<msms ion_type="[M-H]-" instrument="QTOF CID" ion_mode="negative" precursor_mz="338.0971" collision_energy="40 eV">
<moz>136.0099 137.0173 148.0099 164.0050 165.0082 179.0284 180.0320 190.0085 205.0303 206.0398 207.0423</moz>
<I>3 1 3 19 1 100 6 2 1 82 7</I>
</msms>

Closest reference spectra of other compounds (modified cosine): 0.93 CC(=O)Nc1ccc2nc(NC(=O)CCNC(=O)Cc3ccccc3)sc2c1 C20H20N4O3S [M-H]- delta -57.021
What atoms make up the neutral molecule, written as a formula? C18H17N3O2S
Note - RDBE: 12
Proposed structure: CC(=O)Nc1ccc2nc(NC(=O)Cc3ccc(C)cc3)sc2c1
